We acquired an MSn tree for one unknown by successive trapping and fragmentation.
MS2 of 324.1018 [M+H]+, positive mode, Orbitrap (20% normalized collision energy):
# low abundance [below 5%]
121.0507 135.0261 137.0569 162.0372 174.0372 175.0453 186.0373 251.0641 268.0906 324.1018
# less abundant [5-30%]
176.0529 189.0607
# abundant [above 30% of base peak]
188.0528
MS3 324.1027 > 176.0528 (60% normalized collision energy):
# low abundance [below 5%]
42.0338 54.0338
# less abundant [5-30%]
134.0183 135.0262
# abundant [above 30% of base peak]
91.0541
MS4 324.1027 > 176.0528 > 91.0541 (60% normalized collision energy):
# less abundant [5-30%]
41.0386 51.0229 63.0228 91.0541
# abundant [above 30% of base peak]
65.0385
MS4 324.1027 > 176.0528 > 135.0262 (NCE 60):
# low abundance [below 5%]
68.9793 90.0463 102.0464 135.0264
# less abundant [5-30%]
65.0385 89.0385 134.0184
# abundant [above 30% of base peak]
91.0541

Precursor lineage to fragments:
C15H14N7S+ -(C5H4N6)-> C10H10NS+ -(C2H3N)-> C8H7S+
1. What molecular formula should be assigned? C15H13N7S
2. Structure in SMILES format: n1nnc2ccc(NCCc3nc(-c4ccccc4)cs3)nn12
